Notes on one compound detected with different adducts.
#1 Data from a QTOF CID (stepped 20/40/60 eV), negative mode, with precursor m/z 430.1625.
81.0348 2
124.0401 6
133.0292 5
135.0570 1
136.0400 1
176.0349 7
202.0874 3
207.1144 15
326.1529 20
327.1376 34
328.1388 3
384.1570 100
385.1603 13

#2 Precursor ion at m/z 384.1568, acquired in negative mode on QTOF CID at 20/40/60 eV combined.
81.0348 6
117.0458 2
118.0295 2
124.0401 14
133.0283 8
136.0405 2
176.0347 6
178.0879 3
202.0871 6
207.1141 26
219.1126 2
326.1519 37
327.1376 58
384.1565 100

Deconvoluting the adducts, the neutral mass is 385.1643 from 430.1625 as [M+HCOO]-, 385.1641 from 384.1568 as [M-H]-.
State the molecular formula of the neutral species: C20H23N3O5. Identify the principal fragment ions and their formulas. from the [M-H]- precursor, 327.1376 C18H19N2O4-; 326.1519 C18H20N3O3-; 207.1141 C11H15N2O2-; 133.0283 C8H5O2-; 124.0401 C6H6NO2-. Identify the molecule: N-{1-[2-(carbamoylmethoxy)benzoyl]piperidin-4-yl}-2-methylfuran-3-carboxamide. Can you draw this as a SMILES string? O=C(c1ccccc1OCC(N)=O)N1CCC(NC(=O)c2ccoc2C)CC1.
